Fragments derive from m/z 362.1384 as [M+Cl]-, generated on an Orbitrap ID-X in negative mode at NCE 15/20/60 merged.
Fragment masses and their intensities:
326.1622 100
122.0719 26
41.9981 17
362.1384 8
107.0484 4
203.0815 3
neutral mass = 327.1695
neutral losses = ClH (hydrogen chloride) to 326.1622
diagnostic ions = 41.9981 = cyanate
formula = C17H21N5O2
rdbe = 10
smiles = n1[nH]c(CC)nc1C(C)NC(=O)c1ccc2c(c1)CCN2C(C)=O
name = 1-acetyl-N-[1-(5-ethyl-1H-1,2,4-triazol-3-yl)ethyl]-2,3-dihydro-1H-indole-5-carboxamide
